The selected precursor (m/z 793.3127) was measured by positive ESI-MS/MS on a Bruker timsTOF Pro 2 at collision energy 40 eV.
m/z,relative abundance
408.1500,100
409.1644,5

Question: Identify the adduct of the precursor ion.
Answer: [2M+Na]+
Question: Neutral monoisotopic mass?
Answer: 385.1613
Question: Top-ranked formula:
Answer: C18H22F3N3O3
